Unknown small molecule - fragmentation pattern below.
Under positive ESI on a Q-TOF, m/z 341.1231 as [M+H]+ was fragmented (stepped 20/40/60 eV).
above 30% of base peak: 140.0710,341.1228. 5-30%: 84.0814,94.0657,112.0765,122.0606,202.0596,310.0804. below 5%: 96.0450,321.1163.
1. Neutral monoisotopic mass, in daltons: 340.1147
2. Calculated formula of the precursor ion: C15H16F3N4O2+
3. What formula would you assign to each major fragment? 310.0804 C14H11F3N3O2+; 202.0596 C8H7F3N3+; 140.0710 C7H10NO2+; 112.0765 C6H10NO+; 84.0814 C5H10N+
4. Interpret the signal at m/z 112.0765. C6H10NO+
5. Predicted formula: C15H15F3N4O2
6. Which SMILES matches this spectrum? CN1CCC(C(=O)Nc2cc(C(F)(F)F)c3cn[nH]c3c2)CC1=O
